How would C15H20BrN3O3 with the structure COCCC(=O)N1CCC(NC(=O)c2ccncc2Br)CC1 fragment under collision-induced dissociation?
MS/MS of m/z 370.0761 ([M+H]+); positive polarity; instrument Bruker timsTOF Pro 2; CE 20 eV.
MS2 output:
#Peak m/z	Abundance	ion
370.0763	100	C15H21BrN3O3+
338.0499	37	C14H17BrN3O2+
310.0180	2	C12H13BrN3O2+
284.0397	96	C11H15BrN3O+
84.0812	5	C5H10N+
CCS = 176.0
